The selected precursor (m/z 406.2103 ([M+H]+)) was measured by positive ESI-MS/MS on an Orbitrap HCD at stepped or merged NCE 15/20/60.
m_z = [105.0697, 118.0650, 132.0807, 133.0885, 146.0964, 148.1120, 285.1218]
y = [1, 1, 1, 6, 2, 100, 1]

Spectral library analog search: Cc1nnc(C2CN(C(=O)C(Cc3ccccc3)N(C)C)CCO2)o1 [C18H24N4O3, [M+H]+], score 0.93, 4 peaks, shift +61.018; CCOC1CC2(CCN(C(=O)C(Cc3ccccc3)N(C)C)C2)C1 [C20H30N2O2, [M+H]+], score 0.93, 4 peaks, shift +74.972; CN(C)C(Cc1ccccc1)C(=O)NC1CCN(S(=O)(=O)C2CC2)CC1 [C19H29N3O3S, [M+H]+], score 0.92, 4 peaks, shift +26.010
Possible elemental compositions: C22H26F3N3O (+0.6 ppm), C24H30ClF2N (-1.1 ppm), C12H24F5N9O (+1.5 ppm), C19H36ClN3S2 (-2.2 ppm), C20H31N5S2 (+2.3 ppm); 42 CHNOPSFCl formulas within 5 ppm
Formula: C22H26F3N3O
Can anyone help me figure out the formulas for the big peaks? 148.1120 C10H14N+, 133.0885 C9H11N+
Ring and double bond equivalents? 10
Which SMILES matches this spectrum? c1cc(C2CNCC2C(=O)NC(C)c2ccc(N(C)C)cc2)ccc1C(F)(F)F
